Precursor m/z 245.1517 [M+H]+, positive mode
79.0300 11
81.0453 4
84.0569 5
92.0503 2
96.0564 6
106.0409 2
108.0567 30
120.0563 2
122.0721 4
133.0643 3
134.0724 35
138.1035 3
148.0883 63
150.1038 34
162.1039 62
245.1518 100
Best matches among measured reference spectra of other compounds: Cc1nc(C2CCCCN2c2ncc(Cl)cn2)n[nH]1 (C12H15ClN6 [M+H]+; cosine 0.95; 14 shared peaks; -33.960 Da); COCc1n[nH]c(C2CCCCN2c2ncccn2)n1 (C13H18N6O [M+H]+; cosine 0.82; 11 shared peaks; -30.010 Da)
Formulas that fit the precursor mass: C9H17FN6O (-1.5 ppm), C12H16N6 (+3.2 ppm), C6H18F2N6O2 (-6.2 ppm), C11H20N2O4 (+8.7 ppm); 8 CHNOPSFCl formulas within 10 ppm
Provide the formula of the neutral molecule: C12H16N6
Formula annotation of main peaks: 162.1039 C9H12N3+; 150.1038 C8H12N3+; 148.0883 C8H10N3+; 134.0724 C7H8N3+; 108.0567 C5H6N3+
Give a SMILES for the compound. Cc1nc(C2CCCCN2c2ncccn2)n[nH]1
Instrument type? Bruker timsTOF Pro 2
CE: stepped 20/40/60 eV
Collision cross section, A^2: 152.4
